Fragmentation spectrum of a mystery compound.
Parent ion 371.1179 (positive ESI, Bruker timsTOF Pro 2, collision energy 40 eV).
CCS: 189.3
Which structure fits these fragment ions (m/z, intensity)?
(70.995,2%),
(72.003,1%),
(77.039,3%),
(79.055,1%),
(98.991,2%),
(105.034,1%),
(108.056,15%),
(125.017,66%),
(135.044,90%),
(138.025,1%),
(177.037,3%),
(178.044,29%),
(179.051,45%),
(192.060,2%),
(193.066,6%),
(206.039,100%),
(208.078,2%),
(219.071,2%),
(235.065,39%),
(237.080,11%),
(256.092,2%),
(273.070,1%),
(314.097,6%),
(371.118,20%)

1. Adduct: [M+H]+
2. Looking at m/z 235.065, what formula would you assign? C10H11N4OS+
3. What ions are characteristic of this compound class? 135.044 = methylenedioxybenzyl or methoxybenzoyl; 77.039 = phenyl
4. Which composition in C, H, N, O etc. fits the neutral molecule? C18H18N4O3S
5. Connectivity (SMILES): Cc1nc(-c2cnn(C)c2)sc1C(=O)N(C)Cc1ccc2c(c1)OCO2
6. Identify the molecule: N-[(1,3-dioxaindan-5-yl)methyl]-N,4-dimethyl-2-(1-methyl-1H-pyrazol-4-yl)-1,3-thiazole-5-carboxamide
